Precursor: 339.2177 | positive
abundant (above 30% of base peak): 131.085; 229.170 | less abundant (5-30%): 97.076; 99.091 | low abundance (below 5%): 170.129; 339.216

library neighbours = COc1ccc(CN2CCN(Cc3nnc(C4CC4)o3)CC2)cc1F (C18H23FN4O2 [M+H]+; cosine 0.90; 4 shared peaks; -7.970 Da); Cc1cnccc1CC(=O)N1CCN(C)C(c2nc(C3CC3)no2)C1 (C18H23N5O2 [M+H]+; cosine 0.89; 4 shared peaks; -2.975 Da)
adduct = [M+H]+
neutral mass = 338.2107
formula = C20H26N4O
fragments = 229.170 C15H21N2+; 131.085 C10H11+; 97.076 C5H9N2+
groups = tertiary amine; benzene ring; piperazine
smiles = CC(=Cc1ccccc1)CN1CCN(C)C(c2nc(C3CC3)no2)C1
instrument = Orbitrap ID-X
collision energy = NCE 20
